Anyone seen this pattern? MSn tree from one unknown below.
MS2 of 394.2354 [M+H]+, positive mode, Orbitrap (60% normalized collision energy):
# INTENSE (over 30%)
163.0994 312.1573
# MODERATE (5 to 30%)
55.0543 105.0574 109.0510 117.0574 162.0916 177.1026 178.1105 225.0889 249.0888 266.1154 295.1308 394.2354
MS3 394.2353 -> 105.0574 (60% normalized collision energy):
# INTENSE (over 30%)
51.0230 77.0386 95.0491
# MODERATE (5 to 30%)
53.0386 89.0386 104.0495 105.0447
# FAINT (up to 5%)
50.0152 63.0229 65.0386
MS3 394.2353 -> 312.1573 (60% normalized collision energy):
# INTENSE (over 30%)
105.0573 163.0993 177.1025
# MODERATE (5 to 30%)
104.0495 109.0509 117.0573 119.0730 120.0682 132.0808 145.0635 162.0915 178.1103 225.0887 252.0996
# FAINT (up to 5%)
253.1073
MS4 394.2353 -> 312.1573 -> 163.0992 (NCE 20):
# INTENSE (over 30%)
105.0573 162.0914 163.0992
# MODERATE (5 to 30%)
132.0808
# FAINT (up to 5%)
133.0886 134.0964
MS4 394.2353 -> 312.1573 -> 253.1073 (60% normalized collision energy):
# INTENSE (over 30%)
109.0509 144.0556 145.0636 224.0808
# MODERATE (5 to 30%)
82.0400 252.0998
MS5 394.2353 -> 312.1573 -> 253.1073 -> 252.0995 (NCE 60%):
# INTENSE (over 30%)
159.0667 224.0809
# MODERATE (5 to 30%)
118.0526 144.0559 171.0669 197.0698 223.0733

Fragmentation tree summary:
C21H28N7O+ -(C14H21N6O)-> C7H7N+
C21H28N7O+ -(C6H10)-> C15H18N7O+ -(C5H5N6)-> C10H13NO+
Formula: C21H27N7O
Class: Organoheterocyclic compounds > Oxazinanes > Morpholines
Smiles: c1nc2nc(Nc3ccc(N4CCOCC4)cc3)nc(NC3CCCCC3)c2[nH]1
Name: Reversine
